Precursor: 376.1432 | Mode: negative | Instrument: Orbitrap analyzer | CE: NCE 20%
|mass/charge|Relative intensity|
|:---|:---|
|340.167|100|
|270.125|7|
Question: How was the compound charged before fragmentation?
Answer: [M+Cl]-
Question: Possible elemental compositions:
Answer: C19H23N3O3 (-0.4 ppm), C13H24N7O2P (+2.6 ppm), C14H23F4N3O2 (+3.4 ppm); 19 CHNOPSFCl formulas within 5 ppm
Question: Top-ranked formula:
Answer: C19H23N3O3
Question: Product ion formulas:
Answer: 340.167 C19H22N3O3-; 270.125 C15H16N3O2-
Question: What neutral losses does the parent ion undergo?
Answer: ClH (hydrogen chloride) to 340.167
Question: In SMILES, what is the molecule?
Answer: C1C(C(=O)Nc2cccc3c(=O)[nH]ccc23)CCCN1C(=O)CCC
